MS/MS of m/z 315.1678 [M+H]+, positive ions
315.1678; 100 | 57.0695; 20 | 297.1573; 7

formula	C16H21F3N2O
groups	amide, aniline nitrogen, benzene ring, pyrrolidine, trifluoromethyl
name	2,2-dimethyl-N-[2-(1-pyrrolidinyl)-5-(trifluoromethyl)phenyl]propanamide
smiles	CC(C)(C)C(=O)Nc1cc(C(F)(F)F)ccc1N1CCCC1
instrument	Orbitrap ID-X
collision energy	NCE 20
